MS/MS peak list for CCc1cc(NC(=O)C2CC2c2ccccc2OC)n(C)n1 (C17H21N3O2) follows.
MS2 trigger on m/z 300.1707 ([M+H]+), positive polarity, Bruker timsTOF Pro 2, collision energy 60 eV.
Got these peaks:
91.0554 56
96.0564 18
98.0721 25
103.0553 16
104.0630 16
107.0501 11
111.0801 27
115.0553 66
126.1033 56
127.0553 16
128.0625 11
131.0501 100
144.0575 16
160.0528 44
Collision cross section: 177.4
